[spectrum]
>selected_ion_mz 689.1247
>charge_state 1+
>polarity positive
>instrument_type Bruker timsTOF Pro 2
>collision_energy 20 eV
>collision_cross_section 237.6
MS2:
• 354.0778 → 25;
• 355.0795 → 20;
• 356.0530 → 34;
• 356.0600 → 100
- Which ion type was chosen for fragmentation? [2M+Na]+
- Formula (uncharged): C16H15NO5S
